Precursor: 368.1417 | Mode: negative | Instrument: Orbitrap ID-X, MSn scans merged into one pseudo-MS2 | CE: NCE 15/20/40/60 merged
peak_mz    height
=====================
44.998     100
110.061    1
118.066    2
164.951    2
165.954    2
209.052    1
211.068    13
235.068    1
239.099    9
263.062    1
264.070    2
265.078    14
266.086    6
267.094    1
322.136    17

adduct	[M+HCOO]-
neutral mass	323.1434
candidate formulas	C19H18FN3O (+0.3 ppm), C21H22ClN (-1.8 ppm), C10H21N5O7 (-1.9 ppm), C11H22FN5O3S (+2.3 ppm), C22H17N3 (+3.9 ppm); 18 CHNOPSFCl formulas within 5 ppm
formula	C19H18FN3O
smiles	c1cccn2c(CCC(=O)NC3CC3)c(-c3ccc(F)cc3)nc12
